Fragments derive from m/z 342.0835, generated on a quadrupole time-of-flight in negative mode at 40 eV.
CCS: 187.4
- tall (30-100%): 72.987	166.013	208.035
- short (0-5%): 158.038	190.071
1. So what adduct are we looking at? [M-H]-
2. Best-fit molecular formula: C16H14FN5OS
3. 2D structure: O=C(NCc1ccccn1)Nc1nnc(Cc2ccc(F)cc2)s1
